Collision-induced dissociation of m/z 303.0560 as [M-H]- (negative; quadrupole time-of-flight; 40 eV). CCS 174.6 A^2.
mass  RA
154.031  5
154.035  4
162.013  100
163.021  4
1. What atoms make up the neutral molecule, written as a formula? C13H12N4O3S
2. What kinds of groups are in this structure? carboxylic acid; amide; pyrrolidine; thiazole; pyrimidine
3. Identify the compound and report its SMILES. C1CCC(C(=O)O)N1C(=O)c1cnc(-c2ncccn2)s1
